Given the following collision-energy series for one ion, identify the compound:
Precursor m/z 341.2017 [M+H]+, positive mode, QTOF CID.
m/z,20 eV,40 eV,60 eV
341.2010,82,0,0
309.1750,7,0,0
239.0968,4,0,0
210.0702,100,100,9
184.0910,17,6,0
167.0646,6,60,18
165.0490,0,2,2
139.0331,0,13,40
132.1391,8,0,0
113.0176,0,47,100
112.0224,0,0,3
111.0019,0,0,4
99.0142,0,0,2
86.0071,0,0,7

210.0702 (C9H12N3OS+) is most intense at low collision energy but is overtaken by 113.0176 (C4H5N2S+) at high collision energy.
1. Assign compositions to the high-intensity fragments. 210.0702 C9H12N3OS+, 184.0910 C8H14N3S+, 167.0646 C8H11N2S+, 139.0331 C6H7N2S+, 113.0176 C4H5N2S+
2. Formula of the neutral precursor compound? C16H28N4O2S
3. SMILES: COC(CNC(=O)NC1CCN(c2nccs2)CC1)C(C)(C)C
